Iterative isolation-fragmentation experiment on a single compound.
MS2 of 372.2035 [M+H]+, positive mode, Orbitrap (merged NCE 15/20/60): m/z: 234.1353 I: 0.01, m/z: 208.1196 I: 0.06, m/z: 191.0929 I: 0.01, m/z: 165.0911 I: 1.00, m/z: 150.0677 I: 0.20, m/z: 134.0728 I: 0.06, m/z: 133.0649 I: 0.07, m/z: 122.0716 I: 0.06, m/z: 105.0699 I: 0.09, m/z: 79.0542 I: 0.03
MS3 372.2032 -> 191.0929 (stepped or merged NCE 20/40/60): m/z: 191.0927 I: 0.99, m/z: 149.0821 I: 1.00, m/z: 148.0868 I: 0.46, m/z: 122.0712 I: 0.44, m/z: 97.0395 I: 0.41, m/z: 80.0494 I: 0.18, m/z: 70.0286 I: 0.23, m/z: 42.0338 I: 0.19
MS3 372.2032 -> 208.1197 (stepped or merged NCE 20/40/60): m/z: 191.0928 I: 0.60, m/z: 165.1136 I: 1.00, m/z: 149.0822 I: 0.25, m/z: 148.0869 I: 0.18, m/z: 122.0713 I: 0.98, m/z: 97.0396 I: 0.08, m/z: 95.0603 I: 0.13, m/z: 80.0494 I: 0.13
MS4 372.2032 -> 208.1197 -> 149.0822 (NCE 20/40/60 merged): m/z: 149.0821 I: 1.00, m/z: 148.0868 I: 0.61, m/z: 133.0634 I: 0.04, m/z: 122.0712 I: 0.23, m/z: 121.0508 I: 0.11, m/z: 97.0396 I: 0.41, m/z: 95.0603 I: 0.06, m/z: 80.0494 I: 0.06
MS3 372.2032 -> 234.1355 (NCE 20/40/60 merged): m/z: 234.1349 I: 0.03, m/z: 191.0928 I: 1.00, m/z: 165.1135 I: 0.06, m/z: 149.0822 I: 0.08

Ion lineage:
C19H26N5O3+ -(C10H15NO2)-> C9H11N4O+
C19H26N5O3+ -(C10H12O2)-> C9H14N5O+ -(C2H5NO)-> C7H9N4+
C19H26N5O3+ -(C8H10O2)-> C11H16N5O+
formula: C19H25N5O3
smiles: COc1ccc(C(C)NC(=O)N2CCN(c3ncccn3)CC2)cc1OC
